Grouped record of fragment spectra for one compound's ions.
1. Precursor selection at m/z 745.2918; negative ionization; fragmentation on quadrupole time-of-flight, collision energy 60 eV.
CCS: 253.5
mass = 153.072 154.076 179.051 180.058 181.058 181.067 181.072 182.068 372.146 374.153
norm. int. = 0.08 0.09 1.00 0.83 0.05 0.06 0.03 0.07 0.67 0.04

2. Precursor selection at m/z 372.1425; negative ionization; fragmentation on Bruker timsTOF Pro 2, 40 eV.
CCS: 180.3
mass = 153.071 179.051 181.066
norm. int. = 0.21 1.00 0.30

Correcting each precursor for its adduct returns 373.1495 from 745.2918 as [2M-H]-; 373.1498 from 372.1425 as [M-H]-.
- Identify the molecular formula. C21H21F2NO3
- Fragment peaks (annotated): from the [M-H]- precursor, 181.066 C13H9O-; 153.071 C12H9-
- Propose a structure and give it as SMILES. CN(C(=O)c1ccccc1-c1ccccc1C(=O)O)C1CCC(F)(F)CC1
